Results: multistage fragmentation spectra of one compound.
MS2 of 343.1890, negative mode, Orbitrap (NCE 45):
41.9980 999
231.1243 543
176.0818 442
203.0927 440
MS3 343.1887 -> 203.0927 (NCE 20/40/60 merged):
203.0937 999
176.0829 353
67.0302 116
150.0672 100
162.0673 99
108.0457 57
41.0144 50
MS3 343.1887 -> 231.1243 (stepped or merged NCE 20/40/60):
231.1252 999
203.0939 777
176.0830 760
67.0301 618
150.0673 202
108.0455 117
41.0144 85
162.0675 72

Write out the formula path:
C17H23N6O2- -(C7H12N2O)-> C10H11N4O-
C17H23N6O2- -(C5H8N2O)-> C12H15N4O-
Q: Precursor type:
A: [M-H]-
Q: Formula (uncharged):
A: C17H24N6O2
Q: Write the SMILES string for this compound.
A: CC(C)c1noc(CN2CCN(c3nc(C4CC4)cc(=O)[nH]3)CC2)n1
